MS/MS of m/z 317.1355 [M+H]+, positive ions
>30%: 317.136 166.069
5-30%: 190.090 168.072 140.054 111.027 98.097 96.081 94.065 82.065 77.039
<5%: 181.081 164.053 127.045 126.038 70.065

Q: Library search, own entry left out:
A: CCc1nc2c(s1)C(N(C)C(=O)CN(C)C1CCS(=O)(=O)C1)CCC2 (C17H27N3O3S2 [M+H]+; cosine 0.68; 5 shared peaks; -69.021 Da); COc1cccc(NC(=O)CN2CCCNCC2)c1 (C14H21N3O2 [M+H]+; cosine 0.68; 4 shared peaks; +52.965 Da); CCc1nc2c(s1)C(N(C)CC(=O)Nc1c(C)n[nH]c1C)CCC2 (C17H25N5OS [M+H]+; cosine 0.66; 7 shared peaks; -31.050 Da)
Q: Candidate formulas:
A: C14H24N2O2S2 (+1.0 ppm), C11H22F2N2O4S (+4.4 ppm), C12H21N4O4P (-5.8 ppm), C8H21ClN6O5 (+6.4 ppm), C12H23F3N2S2 (+8.7 ppm); 51 CHNOPSFCl formulas within 10 ppm
Q: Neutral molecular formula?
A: C14H24N2O2S2
Q: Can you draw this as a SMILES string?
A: CCc1nc2c(s1)C(N(C)CCS(=O)(=O)CC)CCC2
Q: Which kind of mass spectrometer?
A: Bruker timsTOF Pro 2
Q: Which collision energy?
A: stepped 20/40/60 eV
Q: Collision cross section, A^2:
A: 170.1
